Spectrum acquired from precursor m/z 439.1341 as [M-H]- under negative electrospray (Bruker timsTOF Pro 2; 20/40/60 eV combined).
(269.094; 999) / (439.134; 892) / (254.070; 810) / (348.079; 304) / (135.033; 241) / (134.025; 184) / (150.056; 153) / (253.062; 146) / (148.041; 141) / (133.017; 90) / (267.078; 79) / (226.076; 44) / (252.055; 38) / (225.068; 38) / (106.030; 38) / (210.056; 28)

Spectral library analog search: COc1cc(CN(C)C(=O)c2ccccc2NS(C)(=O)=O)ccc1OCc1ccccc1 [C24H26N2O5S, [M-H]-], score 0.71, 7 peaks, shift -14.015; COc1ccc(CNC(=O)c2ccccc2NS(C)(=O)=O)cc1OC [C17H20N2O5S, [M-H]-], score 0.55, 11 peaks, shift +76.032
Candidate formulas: C23H21F5O3 (+0.7 ppm), C23H24N2O5S (+1.8 ppm), C17H27Cl2FN4O4 (+4.6 ppm), C15H22F6N2O6 (+7.2 ppm); 268 CHNOPSFCl formulas within 10 ppm
Which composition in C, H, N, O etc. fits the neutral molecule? C23H24N2O5S
Top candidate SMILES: CS(=O)(=O)Nc1ccccc1C(=O)NCc1ccc(OCc2ccccc2)c(OC)c1
